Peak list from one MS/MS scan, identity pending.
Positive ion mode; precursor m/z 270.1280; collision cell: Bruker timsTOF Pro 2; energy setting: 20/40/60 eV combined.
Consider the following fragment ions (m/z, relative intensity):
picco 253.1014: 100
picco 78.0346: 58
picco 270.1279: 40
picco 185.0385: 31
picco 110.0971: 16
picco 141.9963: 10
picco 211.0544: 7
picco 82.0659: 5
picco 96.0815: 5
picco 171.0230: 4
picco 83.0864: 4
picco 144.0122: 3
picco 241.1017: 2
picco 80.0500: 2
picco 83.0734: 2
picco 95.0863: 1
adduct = [M+H]+
formula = C12H19N3O2S
smiles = c1ccc(S(=O)(=O)N2CCCC(C(C)N)C2)cn1
